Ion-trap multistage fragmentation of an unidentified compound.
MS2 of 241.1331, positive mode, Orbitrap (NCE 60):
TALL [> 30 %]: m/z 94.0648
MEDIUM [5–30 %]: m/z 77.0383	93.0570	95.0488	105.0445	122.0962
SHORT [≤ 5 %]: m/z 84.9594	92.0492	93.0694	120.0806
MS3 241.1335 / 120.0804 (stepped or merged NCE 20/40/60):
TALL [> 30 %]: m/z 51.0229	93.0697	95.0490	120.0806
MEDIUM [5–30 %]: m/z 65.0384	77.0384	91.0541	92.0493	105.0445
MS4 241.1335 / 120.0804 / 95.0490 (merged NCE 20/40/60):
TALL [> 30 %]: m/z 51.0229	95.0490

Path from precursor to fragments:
C15H17N2O+, minus C7H7NO gives C8H10N+
1. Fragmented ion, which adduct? [M+H]+
2. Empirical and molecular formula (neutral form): C15H16N2O
3. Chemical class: Benzene and substituted derivatives / N-phenylureas
4. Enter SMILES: CCc1ccc(NC(=O)Nc2ccccc2)cc1
5. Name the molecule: INH14
